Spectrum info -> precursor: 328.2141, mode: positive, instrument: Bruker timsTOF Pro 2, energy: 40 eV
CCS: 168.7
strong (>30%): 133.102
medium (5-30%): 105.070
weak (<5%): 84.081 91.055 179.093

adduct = [M+H]+
formula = C18H25N5O
rdbe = 9
smiles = N1(C(=O)NCc2c(C)cc(C)cc2C)CCC(n2cncn2)CC1
name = 4-(1H-1,2,4-triazol-1-yl)-N-[(2,4,6-trimethylphenyl)methyl]piperidine-1-carboxamide
